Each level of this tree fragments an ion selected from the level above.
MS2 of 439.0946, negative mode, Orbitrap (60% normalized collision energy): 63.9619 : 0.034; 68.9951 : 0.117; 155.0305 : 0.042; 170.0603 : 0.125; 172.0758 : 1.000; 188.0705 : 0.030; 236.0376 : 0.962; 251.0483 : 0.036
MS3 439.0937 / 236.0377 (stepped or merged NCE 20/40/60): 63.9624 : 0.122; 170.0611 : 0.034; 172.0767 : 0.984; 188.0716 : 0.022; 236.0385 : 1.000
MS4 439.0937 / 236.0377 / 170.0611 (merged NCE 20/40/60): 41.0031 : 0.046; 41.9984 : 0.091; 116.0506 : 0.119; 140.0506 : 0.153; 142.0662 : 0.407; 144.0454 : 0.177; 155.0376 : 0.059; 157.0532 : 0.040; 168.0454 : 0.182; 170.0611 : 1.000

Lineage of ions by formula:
C20H18F3N2O4S-, minus C9H8F3NO gives C11H10NO3S-, minus H2O2S gives C11H8NO-
What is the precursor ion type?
[M-H]-
Molecular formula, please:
C20H19F3N2O4S
Annotation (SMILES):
O=C1CCc2cc(S(=O)(=O)NCC(O)(c3ccccc3)C(F)(F)F)cc3c2N1CC3
